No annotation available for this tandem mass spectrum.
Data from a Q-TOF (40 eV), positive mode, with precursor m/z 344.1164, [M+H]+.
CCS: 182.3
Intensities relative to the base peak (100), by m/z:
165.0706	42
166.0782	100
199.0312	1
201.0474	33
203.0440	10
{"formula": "C18H18ClN3O2", "rdbe": "11", "smiles": "O=C(CNC(c1ccccc1)c1cccc(Cl)c1)N1CCNC1=O"}
